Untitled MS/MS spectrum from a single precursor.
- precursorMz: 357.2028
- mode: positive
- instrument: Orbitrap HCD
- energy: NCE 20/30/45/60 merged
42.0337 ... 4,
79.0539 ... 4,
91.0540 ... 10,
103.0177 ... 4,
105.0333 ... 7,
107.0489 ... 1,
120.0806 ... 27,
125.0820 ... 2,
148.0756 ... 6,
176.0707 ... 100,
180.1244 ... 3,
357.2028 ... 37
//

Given [M+H]+, one obtains M = 357.2028 - 1.0073 = 356.1955 Da.
Formula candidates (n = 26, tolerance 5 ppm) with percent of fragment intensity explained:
C18H24N6O2 -1.5 ppm, 100%
C13H27F3N6S -4.1 ppm, 66%
C15H25FN6O3 -4.8 ppm, 100%
Coverage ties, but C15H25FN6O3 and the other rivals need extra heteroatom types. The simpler C18H24N6O2 is right (-1.5 ppm; RDBE 10).
With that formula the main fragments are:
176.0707 C10H10NO2+, loss of C8H15N5
148.0756 C9H10NO+, loss of C9H15N5O
120.0806 C8H10N+, loss of C10H15N5O2
105.0333 C7H5O+, loss of C11H20N6O; benzoyl
91.0540 C7H7+, loss of C11H18N6O2
Rough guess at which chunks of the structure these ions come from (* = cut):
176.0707 *C(=O)c1ccc(C(=O)N(C)C)cc1
148.0756 *c1ccc(C(=O)N(C)C)cc1
ID: C1CC(c2nc(N)n(C)n2)CCN1C(=O)c1ccc(C(=O)N(C)C)cc1  FORMULA: C18H24N6O2
